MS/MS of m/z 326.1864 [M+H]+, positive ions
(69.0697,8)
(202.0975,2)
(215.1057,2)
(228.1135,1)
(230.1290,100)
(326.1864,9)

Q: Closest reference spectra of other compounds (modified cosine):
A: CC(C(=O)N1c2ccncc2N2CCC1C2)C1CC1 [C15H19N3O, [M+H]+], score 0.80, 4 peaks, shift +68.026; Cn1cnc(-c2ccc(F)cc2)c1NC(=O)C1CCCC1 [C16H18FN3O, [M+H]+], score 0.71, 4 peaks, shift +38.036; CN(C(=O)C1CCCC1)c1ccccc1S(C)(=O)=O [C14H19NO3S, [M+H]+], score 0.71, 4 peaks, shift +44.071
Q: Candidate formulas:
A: C19H23N3O2 (+0.3 ppm), C16H27ClF3N (+2.2 ppm), C16H24FN3O3 (-3.2 ppm); 13 CHNOPSFCl formulas within 5 ppm
Q: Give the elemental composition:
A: C19H23N3O2
Q: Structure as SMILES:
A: C1CCC(C(=O)N2CCCn3cc(-c4cccc(OC)c4)nc32)C1
Q: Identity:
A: 8-CYCLOPENTANECARBONYL-2-(3-METHOXYPHENYL)-5H,6H,7H,8H-IMIDAZO[1,2-A]PYRIMIDINE
Q: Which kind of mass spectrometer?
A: Orbitrap ID-X
Q: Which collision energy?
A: 45% (normalized)
